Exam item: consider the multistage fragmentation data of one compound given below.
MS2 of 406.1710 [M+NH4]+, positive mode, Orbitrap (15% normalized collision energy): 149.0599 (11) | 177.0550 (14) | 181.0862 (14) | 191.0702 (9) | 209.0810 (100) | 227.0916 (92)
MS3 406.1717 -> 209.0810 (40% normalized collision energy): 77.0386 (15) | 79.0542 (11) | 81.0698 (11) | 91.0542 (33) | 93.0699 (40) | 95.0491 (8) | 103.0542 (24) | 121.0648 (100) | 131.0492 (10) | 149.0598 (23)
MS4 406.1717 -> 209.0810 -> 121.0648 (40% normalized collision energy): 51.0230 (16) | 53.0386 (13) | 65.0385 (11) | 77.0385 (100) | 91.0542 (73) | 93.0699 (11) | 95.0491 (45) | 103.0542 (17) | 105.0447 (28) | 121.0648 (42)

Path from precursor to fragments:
C17H28NO10+ -(C6H15NO6)-> C11H13O4+ -(C3H4O3)-> C8H9O+
- What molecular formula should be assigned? C17H24O10
- How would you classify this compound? Terpene glycosides
- What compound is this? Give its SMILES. O(C)C(=O)C1=COC(OC2OC(CO)C(O)C(O)C2O)C2C(CO)=CCC12
- Which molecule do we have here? Geniposide
